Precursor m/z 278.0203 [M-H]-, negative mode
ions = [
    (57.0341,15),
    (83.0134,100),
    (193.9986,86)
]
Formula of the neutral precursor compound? C11H9ClF3NO2
Fragment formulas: 193.9986 C7H4ClF3N-, 83.0134 C4H3O2-, 57.0341 C3H5O-
Class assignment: Benzene and substituted derivatives / Trifluoromethylbenzenes
State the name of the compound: Fasentin
Structural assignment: CC(=O)CC(=O)Nc1ccc(Cl)c(C(F)(F)F)c1
Which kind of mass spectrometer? Orbitrap ID-X
CE: 30% (normalized)
